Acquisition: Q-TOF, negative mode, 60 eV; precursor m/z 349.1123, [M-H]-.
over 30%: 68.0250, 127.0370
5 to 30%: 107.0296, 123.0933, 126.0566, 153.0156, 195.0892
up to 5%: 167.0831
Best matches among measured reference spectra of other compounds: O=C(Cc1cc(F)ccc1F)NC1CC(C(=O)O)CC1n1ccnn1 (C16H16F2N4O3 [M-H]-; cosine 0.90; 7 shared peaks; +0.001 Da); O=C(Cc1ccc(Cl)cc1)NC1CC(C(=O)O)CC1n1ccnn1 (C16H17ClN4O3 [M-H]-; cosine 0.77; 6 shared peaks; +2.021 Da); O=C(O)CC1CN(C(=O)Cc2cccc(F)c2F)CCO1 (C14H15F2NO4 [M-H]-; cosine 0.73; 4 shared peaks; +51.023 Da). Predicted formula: C16H16F2N4O3. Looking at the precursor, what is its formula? C16H15F2N4O3-. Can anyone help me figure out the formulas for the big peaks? 195.0892 C8H11N4O2-; 153.0156 C8H3F2O-; 127.0370 C7H5F2-; 126.0566 C6H8NO2-; 107.0296 C7H4F-; 68.0250 C2H2N3-. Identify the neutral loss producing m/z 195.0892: C8H4F2O. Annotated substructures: carboxylic acid, amide, benzene ring, aryl fluoride. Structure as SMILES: C1C(C(=O)O)CC(n2ccnn2)C1NC(=O)Cc1cccc(F)c1F. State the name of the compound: (3R,4S)-3-[2-(2,3-difluorophenyl)acetamido]-4-(1H-1,2,3-triazol-1-yl)cyclopentane-1-carboxylic acid.
